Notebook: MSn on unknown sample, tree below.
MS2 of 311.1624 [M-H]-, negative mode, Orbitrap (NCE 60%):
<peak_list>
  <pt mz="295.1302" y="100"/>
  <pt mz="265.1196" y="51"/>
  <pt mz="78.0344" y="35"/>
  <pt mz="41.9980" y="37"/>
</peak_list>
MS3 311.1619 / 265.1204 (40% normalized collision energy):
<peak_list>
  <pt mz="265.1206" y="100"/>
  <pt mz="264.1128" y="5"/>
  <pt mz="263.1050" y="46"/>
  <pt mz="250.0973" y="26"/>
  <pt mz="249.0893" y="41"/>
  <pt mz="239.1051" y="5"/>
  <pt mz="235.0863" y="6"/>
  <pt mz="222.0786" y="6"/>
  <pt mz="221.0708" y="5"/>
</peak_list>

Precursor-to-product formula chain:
C16H19N6O-, minus C2H6O gives C14H13N6-
1. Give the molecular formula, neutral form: C16H20N6O
2. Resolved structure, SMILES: CN(C)c1nc(N2CCCC2)ncc1NC(=O)c1cccnc1
